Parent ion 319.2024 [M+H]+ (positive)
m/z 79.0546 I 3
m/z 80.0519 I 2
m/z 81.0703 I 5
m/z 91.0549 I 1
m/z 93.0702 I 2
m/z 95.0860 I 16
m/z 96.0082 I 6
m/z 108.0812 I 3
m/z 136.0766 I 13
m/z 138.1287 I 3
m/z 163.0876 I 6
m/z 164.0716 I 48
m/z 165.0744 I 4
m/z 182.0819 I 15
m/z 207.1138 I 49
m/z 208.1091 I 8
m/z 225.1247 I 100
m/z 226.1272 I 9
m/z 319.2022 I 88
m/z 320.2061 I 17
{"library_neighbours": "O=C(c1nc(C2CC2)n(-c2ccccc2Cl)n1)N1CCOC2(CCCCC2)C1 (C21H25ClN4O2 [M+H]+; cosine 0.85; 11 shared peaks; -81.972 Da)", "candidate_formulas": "C18H26N2O3 (+2.5 ppm), C16H28F2N2S (+3.1 ppm), C15H27F5O (-9.7 ppm); 17 CHNOPSFCl formulas within 10 ppm", "formula": "C18H26N2O3", "fragments": "225.1247 C11H17N2O3+, 207.1138 C11H15N2O2+, 164.0716 C9H10NO2+", "smiles": "c1oc(C2CCCC2)nc1C(=O)N1CCOC2(CCCCC2)C1", "instrument": "Bruker timsTOF Pro 2", "collision_energy": "stepped 20/40/60 eV", "ccs": "181.1"}
